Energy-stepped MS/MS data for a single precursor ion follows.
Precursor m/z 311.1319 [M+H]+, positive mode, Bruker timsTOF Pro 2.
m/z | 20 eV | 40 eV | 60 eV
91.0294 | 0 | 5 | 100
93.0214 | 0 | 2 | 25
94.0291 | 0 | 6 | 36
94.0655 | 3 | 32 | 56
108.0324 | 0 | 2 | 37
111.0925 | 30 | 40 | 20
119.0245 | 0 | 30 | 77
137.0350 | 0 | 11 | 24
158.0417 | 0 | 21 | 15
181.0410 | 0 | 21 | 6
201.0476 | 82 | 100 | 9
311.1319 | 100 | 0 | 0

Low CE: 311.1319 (C14H17F2N4O2+) most intense. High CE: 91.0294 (C5H3N2+) most intense.
Formula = C14H16F2N4O2
Smiles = N#CC1CCN(C(=O)Nc2cccc(OCC(F)F)n2)CC1
